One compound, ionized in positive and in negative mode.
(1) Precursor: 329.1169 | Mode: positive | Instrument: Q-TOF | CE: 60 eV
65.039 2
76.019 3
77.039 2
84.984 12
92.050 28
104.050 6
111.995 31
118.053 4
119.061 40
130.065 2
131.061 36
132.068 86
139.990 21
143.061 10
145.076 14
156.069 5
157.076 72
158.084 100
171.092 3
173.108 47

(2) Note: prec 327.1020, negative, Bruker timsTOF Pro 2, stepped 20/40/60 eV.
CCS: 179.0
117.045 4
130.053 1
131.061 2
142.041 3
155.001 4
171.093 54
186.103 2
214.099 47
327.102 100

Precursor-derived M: 328.1096 from 329.1169 as [M+H]+; 328.1093 from 327.1020 as [M-H]-.
- Molecular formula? C17H17ClN4O
- Which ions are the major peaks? from the [M+H]+ precursor, 173.108 C11H13N2+; 158.084 C10H10N2+; 157.076 C10H9N2+; 132.068 C8H8N2+; 119.061 C7H7N2+
- Annotated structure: CC(C)C(NC(=O)c1ccncc1Cl)c1nc2ccccc2[nH]1
- Title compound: N-[(1S)-1-(1H-1,3-benzodiazol-2-yl)-2-methylpropyl]-3-chloropyridine-4-carboxamide
